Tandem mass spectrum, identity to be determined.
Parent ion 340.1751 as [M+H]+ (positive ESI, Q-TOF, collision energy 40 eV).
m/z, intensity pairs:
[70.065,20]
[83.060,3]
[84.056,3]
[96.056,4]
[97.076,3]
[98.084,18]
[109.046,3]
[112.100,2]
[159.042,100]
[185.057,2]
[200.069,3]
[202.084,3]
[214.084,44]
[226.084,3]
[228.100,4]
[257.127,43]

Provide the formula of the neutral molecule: C16H20F3N5
Structural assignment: Cn1nncc1CN1CCN(Cc2ccc(C(F)(F)F)cc2)CC1
